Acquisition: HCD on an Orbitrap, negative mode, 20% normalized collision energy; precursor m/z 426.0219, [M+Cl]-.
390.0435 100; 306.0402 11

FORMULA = C16H16F3NO3S2
NEUTRAL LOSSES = ClH (hydrogen chloride) to 390.0435
SMILES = O=S(=O)(NCC(O)(c1cccs1)C1CC1)c1cccc(C(F)(F)F)c1
